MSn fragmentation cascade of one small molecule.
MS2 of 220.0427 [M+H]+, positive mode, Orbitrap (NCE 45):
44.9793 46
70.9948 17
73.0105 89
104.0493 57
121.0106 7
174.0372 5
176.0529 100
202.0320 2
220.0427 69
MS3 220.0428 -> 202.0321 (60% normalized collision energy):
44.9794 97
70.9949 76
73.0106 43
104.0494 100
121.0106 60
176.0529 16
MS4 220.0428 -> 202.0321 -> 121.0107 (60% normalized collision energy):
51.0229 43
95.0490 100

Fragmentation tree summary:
C11H10NO2S+ -(H2O)-> C11H8NOS+
Which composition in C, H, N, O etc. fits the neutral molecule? C11H9NO2S. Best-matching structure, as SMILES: Cc1nc(-c2ccccc2)sc1C(=O)O.
